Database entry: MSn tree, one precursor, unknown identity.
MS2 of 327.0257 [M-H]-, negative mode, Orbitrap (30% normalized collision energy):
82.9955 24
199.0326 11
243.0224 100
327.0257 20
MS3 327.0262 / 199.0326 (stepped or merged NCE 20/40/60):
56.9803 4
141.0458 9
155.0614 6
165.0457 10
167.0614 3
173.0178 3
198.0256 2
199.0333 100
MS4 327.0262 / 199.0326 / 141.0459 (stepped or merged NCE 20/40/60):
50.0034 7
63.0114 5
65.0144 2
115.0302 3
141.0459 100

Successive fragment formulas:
C16H11N2O2S2-, minus C5H4O2S gives C11H7N2S-, minus C2H2S gives C9H5N2-
Q: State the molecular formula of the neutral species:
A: C16H12N2O2S2
Q: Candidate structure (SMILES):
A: O=C(Nc1ccccc1NC(=O)c1cccs1)c1cccs1
